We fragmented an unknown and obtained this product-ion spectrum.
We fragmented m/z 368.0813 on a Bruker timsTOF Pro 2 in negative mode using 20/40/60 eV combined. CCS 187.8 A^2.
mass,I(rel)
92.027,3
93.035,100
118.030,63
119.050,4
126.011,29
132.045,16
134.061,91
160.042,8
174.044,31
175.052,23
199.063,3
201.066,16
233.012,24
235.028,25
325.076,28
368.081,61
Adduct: [M-H]-
Formula: C19H16ClN3O3
Groups: amide, lactam, benzene ring, aryl chloride
Smiles: N(C(=O)Cc1noc2ccccc12)C1CCN(c2ccc(Cl)cc2)C1=O
